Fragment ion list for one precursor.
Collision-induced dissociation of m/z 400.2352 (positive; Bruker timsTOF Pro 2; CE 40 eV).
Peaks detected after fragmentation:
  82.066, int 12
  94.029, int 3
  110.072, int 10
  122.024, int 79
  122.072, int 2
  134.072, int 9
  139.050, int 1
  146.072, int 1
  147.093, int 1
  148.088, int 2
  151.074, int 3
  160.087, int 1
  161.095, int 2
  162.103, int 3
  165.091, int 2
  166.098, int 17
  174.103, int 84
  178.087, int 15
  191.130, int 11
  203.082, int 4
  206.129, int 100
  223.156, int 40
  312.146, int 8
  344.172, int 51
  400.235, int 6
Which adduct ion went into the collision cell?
[M+H]+
Best-fit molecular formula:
C21H29N5O3
Report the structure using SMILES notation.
C1C(OC)CN(c2cc(C)ncn2)C1CNC(=O)c1cccnc1OCC(C)C
